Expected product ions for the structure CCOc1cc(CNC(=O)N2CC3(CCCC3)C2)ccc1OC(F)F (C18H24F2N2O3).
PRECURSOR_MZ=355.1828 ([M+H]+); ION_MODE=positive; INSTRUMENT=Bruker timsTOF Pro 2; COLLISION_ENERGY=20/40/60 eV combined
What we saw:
355.183  84.5
201.073  52.8
167.119  3.7
153.036  4.8
151.076  76.8
138.092  19.1
123.045  100.0
112.113  18.0
105.034  3.9
95.086  19.6
77.039  4.5
67.055  3.6
CCS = 190.5
